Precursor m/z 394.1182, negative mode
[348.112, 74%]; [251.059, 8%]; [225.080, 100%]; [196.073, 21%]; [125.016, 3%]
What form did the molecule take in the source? [M+HCOO]-. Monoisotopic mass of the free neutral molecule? 349.1193. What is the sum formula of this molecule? C17H20ClN3O3. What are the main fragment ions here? 348.112 C17H19ClN3O3-, 251.059 C12H12ClN2O2-, 225.080 C11H14ClN2O-, 196.073 C8H10N3O3-, 125.016 C7H6Cl-. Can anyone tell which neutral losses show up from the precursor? CH2O2 (formic acid from the adduct) to 348.112. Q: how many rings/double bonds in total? 9. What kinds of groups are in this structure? amide; urea; benzene ring; furan; aryl chloride. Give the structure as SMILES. CC(Cc1cccc(Cl)c1)NC(=O)CNC(=O)NCc1ccco1. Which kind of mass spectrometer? Bruker timsTOF Pro 2. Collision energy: 20 eV. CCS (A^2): 192.0.
